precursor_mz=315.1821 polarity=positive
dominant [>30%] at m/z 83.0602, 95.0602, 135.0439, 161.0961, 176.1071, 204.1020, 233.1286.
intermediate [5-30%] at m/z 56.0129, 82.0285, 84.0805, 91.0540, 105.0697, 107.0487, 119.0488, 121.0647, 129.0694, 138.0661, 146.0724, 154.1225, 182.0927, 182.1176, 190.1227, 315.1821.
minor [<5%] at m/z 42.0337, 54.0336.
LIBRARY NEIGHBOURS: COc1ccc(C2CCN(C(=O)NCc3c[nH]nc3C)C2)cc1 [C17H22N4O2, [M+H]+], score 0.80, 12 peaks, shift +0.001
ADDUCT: [M+H]+
FORMULA: C17H22N4O2
DIAGNOSTIC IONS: 91.0540 = benzyl/tropylium
SMILES: c1c(OC)cccc1C1CCCN1C(=O)NCc1cnn(C)c1
INSTRUMENT: Orbitrap ID-X
COLLISION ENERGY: merged NCE 20/30/60
